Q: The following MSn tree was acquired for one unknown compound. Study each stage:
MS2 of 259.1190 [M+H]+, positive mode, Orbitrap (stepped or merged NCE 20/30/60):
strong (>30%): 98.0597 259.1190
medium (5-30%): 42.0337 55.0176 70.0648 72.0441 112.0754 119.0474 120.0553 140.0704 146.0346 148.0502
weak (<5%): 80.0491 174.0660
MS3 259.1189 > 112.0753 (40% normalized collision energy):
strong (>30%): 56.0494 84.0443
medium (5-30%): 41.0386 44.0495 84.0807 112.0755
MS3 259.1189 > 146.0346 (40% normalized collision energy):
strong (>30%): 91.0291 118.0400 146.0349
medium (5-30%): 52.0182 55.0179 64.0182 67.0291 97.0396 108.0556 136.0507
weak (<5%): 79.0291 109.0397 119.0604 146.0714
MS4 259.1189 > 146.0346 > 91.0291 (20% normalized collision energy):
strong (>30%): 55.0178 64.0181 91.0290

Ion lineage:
C13H15N4O2+ -(C7H5N3O)-> C6H10NO+
C13H15N4O2+ -(C6H11NO)-> C7H4N3O+ -(C2HNO)-> C5H3N2+
formula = C13H14N4O2
smiles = C(=O)(c1cnn2ccncc12)N1CCOCC12CC2
